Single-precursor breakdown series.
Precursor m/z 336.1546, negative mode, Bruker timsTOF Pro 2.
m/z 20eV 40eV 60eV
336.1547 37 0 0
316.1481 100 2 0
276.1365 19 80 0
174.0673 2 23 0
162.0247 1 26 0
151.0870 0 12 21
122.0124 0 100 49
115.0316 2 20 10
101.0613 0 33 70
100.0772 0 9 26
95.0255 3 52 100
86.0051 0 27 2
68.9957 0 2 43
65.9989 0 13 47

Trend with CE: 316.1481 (C14H20F2N3O3-) dominant early, 95.0255 (C4H3N2O-) dominant late.
- which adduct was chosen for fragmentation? [M-H]-
- Note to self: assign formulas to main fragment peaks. 316.1481 C14H20F2N3O3-, 162.0247 C5H4F2N2O2-, 151.0870 C8H11N2O-, 115.0316 C4H4FN2O-, 100.0772 C5H10NO-, 95.0255 C4H3N2O-, 86.0051 C3HFNO-, 68.9957 CF3-
- Suggest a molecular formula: C14H22F3N3O3
- SMILES: CC(C)(C)C(=O)N1CCCC1C(=O)NCC(=O)NCC(F)(F)F
